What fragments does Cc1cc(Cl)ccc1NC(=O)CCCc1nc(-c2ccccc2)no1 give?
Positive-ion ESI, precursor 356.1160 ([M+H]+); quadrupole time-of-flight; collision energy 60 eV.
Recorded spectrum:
* (77.039 38) = C6H5+
* (89.039 4) = C7H5+
* (104.050 5) = C7H6N+
* (106.065 5) = C7H8N+
* (107.073 11) = C7H9N+
* (117.058 4) = C8H7N+
* (119.061 53) = C7H7N2+
* (125.016 16) = C7H6Cl+
* (130.029 6) = C8H4NO+
* (132.069 8) = C8H8N2+
* (133.076 5) = C8H9N2+
* (140.027 100) = C7H7ClN+
* (143.073 7) = C10H9N+
* (144.043 6) = C9H6NO+
* (145.041 9)
* (156.045 5) = C10H6NO+
* (168.022 11) = C8H7ClNO+
CCS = 185.4
